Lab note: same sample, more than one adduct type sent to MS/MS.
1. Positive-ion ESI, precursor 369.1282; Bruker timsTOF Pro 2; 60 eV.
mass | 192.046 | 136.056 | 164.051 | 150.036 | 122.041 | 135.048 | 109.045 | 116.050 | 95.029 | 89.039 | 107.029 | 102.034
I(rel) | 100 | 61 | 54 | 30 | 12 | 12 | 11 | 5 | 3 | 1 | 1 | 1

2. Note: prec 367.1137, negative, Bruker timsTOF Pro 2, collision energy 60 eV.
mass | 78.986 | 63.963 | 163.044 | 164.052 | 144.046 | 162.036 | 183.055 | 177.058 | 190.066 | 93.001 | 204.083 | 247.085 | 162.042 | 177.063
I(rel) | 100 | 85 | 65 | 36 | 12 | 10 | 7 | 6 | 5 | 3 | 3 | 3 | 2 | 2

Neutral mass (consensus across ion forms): 368.1209 from 369.1282 as [M+H]+, 368.1210 from 367.1137 as [M-H]-
Which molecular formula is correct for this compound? C17H21FN2O4S
Which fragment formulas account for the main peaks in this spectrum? from the [M-H]- precursor, 164.052 C9H7FNO-, 162.036 C9H5FNO-, 144.046 C9H6NO-, 78.986 CH3O2S-, 63.963 O2S-
SMILES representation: Fc1cc2c(cc1C(=O)N(C(C)CS(C)(=O)=O)C1CC1)CCC(=O)N2
